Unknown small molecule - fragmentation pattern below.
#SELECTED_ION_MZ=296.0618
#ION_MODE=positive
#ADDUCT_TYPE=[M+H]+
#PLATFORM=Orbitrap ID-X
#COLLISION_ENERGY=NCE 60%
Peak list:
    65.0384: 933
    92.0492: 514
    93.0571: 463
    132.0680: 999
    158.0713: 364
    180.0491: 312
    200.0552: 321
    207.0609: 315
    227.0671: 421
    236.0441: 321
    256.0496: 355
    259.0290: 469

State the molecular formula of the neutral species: C11H7F6N3. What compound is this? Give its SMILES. c1(N)ccc(-n2nc(C(F)(F)F)cc2C(F)(F)F)cc1.
